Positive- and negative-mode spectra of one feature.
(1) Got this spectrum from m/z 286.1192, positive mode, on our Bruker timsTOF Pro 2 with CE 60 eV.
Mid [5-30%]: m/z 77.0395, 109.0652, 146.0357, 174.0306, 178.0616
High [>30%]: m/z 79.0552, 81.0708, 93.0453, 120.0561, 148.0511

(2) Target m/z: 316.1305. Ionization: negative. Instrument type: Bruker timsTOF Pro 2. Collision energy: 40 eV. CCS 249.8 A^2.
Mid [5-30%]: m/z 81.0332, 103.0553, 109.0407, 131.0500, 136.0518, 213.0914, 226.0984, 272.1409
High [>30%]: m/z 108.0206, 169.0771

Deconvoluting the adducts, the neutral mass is 317.1381 from 286.1192 as [M+H-CH3OH]+; 317.1378 from 316.1305 as [M-H]-.
formula: C16H19N3O4
fragments: from the [M+H-CH3OH]+ precursor, 178.0616 C8H8N3O2+, 148.0511 C7H6N3O+, 120.0561 C6H6N3+, 93.0453 C5H5N2+, 79.0552 C6H7+
smiles: COCCn1cc(NC(=O)CCc2ccccc2C(=O)O)cn1
